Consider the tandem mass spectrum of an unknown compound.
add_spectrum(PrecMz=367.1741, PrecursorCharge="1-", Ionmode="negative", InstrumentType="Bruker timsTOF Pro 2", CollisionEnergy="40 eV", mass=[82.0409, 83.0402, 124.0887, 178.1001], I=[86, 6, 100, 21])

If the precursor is [M-H]-, then M = 367.1741 + 1.0073 = 368.1814 Da.
Of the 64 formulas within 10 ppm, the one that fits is C18H23F3N4O (-2.8 ppm, RDBE 8).
Annotated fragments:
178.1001 C9H12N3O-, loss of C9H10F3N
82.0409 C3H4N3-, loss of C15H18F3NO
Parts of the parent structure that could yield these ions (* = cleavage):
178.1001 *C(C)C(=O)Nc1ccnn1C(C)C
82.0409 *Nc1ccnn1*
Confirmed: CC(C(=O)Nc1ccnn1C(C)C)N(C)Cc1ccc(C(F)(F)F)cc1 (C18H23F3N4O).
